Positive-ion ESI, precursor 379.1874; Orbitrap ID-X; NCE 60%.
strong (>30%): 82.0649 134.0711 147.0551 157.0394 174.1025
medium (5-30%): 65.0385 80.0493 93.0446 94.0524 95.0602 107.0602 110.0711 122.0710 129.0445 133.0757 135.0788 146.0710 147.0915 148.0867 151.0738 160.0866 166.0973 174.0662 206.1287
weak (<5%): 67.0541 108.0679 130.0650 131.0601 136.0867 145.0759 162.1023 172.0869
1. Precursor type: [M+H]+
2. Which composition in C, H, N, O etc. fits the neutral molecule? C20H22N6O2
3. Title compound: N-{[(2S,4S)-4-methoxy-1-(6-methylpyrimidin-4-yl)pyrrolidin-2-yl]methyl}-1,7-naphthyridine-3-carboxamide
4. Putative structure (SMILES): c12cnccc1cc(C(=O)NCC1CC(OC)CN1c1cc(C)ncn1)cn2
